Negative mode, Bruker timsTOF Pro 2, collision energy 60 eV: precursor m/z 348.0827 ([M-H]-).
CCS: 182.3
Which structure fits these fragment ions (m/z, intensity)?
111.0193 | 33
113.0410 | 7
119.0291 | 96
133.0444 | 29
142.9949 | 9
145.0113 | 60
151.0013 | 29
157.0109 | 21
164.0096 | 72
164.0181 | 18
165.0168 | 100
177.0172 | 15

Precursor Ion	C16H15FN3O3S-
Fragments	165.0168 C9H6FS-; 151.0013 C8H4FS-; 145.0113 C9H5S-
Formula	C16H16FN3O3S
Groups	amide, methoxy, benzene ring, thiophene, aryl fluoride
Smiles	COCc1c(C(=O)NC(C)c2nc(C)no2)sc2cccc(F)c12
